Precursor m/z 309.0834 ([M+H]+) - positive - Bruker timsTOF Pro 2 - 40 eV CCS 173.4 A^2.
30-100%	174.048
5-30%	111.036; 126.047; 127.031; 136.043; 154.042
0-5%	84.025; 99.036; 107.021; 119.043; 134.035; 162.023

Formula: C10H14F2N4O3S
Smiles: O=C(Nc1cnn(CC(F)F)c1)N1CCS(=O)(=O)CC1
